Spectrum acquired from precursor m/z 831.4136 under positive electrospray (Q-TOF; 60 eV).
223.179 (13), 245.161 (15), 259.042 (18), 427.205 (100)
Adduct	[2M+Na]+
Formula	C22H32N2O3S
Smiles	CCN1CCC(N(C(=O)CCS(=O)(=O)c2ccc3c(c2)CCC3)C2CC2)CC1
Name	N-cyclopropyl-3-(2,3-dihydro-1H-indene-5-sulfonyl)-N-(1-ethylpiperidin-4-yl)propanamide
